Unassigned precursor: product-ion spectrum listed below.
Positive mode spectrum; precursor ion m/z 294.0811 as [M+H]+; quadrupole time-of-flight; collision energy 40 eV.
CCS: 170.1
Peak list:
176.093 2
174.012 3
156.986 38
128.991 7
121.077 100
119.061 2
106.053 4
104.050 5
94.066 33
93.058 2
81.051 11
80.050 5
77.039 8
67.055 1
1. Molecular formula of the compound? C14H13ClFN3O
2. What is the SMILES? [nH]1ncc2c1CCC(NC(=O)c1cc(F)ccc1Cl)C2
